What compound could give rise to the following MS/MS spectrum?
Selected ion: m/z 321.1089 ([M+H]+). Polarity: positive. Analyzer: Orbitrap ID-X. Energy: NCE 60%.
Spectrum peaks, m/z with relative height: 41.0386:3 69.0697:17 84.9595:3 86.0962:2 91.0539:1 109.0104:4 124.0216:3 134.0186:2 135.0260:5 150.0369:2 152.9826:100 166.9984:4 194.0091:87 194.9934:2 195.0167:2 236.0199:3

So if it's [M+H]+, the molecule itself is 321.1089 - 1.0073 = 320.1016 Da.
formula_candidates=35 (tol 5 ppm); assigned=C16H20N2OS2; error=-0.3 ppm; rdbe=8
Subformula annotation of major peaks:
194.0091 C9H8NS2+, loss of C7H13NO
109.0104 C6H5S+, loss of C10H16N2OS
69.0697 C5H9+, loss of C11H12N2OS2
Fragment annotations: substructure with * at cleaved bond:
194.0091 *Cc1sc(C)nc1-c1cccs1
69.0697 *C1CCCC1
Hence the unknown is c1(CCC(=O)NC2CCCC2)sc(C)nc1-c1cccs1, corresponding to C16H20N2OS2.
